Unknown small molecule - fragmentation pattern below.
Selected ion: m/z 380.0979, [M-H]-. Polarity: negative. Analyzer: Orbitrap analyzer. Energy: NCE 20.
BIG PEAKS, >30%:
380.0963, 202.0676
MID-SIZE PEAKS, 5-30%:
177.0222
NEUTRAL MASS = 381.1051
PRECURSOR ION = C19H16BClN3O3-
FRAGMENTS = 202.0676 C10H9BNO3-; 177.0222 C9H6ClN2-
FORMULA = C19H17BClN3O3
RDBE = 13
GROUPS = amide, benzene ring, pyrazole, aryl chloride
SMILES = c1c(-n2cccn2)ccc(C(=O)Nc2ccc3c(c2)B(O)OC3(C)C)c1Cl
